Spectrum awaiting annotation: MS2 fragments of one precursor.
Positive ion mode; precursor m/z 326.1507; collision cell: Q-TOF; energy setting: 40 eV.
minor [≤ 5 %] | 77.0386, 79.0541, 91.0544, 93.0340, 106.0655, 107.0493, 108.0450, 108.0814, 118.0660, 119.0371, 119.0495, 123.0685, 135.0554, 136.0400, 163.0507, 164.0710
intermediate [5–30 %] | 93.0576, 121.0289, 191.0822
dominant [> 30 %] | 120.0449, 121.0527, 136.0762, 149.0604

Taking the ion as [M+H]+, the neutral mass is 326.1507 - 1.0073 = 325.1434 Da.
Even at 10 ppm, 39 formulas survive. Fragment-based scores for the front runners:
C15H20FN3O4 -1.1 ppm, 100%
C18H19N3O3 +2.4 ppm, 100%
C12H20N7O2P +5.6 ppm, 100%
C11H16FN9O2 +7.1 ppm, 100%
C15H23N3O3S -8.0 ppm, 100%
Coverage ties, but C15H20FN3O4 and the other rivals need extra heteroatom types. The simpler C18H19N3O3 is right (+2.4 ppm; RDBE 11).
Can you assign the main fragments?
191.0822 C10H11N2O2+, loss of C8H9NO
136.0762 C8H10NO+, loss of C10H10N2O2
121.0527 C7H7NO+, loss of C11H13N2O2
120.0449 C7H6NO+, loss of C11H14N2O2
118.0660 C8H8N+, loss of C10H12N2O3
108.0814 C7H10N+, loss of C11H10N2O3
106.0655 C7H8N+, loss of C11H12N2O3
93.0576 C6H7N+, loss of C12H13N2O3
91.0544 C7H7+, loss of C11H13N3O3
Likely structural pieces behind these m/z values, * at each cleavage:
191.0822 *c1nnc(-c2ccc(OCC)cc2)o1
136.0762 *CNc1ccccc1OC
121.0527 *Nc1ccccc1OC
120.0449 *Nc1ccccc1OC
Confirmed: CCOc1ccc(-c2nnc(CNc3ccccc3OC)o2)cc1 (C18H19N3O3).
